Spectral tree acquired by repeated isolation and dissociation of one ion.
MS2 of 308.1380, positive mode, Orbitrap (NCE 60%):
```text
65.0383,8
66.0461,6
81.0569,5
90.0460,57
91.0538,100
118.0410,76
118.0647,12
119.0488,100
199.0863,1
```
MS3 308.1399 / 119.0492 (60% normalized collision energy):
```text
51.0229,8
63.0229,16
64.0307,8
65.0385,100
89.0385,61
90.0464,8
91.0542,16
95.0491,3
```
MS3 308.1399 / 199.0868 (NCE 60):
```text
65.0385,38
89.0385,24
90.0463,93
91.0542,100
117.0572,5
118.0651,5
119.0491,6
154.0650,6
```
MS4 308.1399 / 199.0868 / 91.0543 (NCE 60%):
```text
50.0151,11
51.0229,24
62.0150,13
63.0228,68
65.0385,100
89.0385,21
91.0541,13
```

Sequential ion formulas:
C18H18N3O2+, minus C10H11N3O gives C8H7O+
C18H18N3O2+, minus C6H7NO gives C12H11N2O+, minus C5H4N2O gives C7H7+
- State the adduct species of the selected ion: [M+H]+
- Formula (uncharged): C18H17N3O2
- Canonical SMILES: Cc1ccc(OCc2cccc(C(=O)N3CC(C#N)C3)c2)cn1
